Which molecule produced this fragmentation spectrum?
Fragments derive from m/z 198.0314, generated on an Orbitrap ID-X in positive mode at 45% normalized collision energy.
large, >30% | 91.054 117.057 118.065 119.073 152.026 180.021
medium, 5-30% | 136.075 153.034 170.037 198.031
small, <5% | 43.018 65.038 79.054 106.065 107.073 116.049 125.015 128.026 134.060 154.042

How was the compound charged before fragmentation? [M+H]+
Monoisotopic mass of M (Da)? 197.0244
What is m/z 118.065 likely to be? C8H8N+
Which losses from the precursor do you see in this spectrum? H2O (water) to 180.021, CO (carbon monoxide) to 170.037, CH2O2 (formic acid (or H2O + CO)) to 152.026
Predicted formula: C9H8ClNO2
Total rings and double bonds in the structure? 6
What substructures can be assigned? carboxylic acid, aniline nitrogen, benzene ring, aryl chloride
Structure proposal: O=C(O)c1cc2c(cc1Cl)NCC2
